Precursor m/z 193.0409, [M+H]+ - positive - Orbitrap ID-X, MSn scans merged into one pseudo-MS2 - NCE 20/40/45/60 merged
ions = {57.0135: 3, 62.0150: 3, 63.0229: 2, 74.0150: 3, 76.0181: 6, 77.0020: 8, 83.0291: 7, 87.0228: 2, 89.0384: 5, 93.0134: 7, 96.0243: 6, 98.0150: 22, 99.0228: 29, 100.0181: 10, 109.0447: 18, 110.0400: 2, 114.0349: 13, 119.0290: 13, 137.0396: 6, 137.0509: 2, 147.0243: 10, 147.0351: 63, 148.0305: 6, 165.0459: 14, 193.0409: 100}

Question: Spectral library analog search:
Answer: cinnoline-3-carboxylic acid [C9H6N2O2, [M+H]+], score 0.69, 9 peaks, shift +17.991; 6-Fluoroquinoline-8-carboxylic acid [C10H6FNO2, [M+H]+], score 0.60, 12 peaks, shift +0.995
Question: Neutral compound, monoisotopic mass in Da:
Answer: 192.0335
Question: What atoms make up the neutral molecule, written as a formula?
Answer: C9H5FN2O2
Question: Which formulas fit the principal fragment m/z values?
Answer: 165.0459 C8H6FN2O+, 147.0351 C8H4FN2+, 109.0447 C7H6F+
Question: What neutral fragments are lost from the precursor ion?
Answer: CO (carbon monoxide) to 165.0459, CH2O2 (formic acid (or H2O + CO)) to 147.0351
Question: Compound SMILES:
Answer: O=C(O)c1cc2ccc(F)cc2nn1
